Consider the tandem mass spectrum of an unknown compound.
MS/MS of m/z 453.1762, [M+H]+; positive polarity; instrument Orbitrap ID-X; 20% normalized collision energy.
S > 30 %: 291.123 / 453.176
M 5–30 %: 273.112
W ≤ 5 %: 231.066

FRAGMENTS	291.123 C16H19O5+, 273.112 C16H17O4+, 231.066 C13H11O4+
FORMULA	C22H28O10
GROUPS	alcohol, methoxy, glycoside, benzene ring
NAME	5-O-Methylvisammioside
SMILES	COc1c2c(cc3oc(C)cc(=O)c13)OC(C(C)(C)OC1OC(CO)C(O)C(O)C1O)C2
MAIN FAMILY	Apiaceae
